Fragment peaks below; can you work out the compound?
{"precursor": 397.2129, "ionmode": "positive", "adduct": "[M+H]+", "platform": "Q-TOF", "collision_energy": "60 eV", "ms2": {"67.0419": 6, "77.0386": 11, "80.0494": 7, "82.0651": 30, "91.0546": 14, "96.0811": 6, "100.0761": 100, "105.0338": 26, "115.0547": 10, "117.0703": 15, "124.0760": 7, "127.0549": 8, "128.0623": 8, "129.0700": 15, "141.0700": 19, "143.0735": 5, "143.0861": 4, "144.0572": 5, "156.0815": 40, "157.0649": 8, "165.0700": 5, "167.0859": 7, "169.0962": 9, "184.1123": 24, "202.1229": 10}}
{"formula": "C23H28N2O4", "smiles": "COc1ccc(OCCNC(=O)N2CCCC3OC(c4ccccc4)CC32)cc1"}
